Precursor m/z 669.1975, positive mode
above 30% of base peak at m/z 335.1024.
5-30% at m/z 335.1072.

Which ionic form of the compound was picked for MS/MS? [2M+H]+
What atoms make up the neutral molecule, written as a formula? C14H14F4N2O3
Instrument: Bruker timsTOF Pro 2
CE: 20 eV
CCS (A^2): 232.6
